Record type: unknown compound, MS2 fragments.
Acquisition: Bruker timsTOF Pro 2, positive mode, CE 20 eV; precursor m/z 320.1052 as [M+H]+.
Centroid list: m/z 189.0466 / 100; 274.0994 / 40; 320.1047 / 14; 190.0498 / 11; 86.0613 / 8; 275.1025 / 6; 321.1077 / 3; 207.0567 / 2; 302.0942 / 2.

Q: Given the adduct [M+H]+, what is the neutral mass? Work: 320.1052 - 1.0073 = 319.0979 Da.
Q: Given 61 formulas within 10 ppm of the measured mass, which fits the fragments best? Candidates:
C8H20ClFN5O3P +0.9 ppm, 98%
C17H18ClNO3 +1.3 ppm, 95%
C15H14FN3O4 +3.4 ppm, 98%
C7H19ClFN7O2S -4.5 ppm, 97%
Tied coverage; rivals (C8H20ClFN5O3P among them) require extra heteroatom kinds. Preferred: C15H14FN3O4, +3.4 ppm, RDBE 10.
Which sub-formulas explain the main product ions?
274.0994 C14H13FN3O2+, loss of formic acid (or H2O + CO) (CH2O2)
189.0466 C10H6FN2O+, loss of C5H9NO3
86.0613 C4H8NO+, loss of C11H7FN2O3
Substructure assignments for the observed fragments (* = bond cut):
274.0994 *C1COCCN1C(=O)c1ccn(-c2ccc(F)cc2)n1
189.0466 *C(=O)c1ccn(-c2ccc(F)cc2)n1
86.0613 *C1COCCN1*
Everything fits O=C(O)C1COCCN1C(=O)c1ccn(-c2ccc(F)cc2)n1, a C15H14FN3O4 molecule.
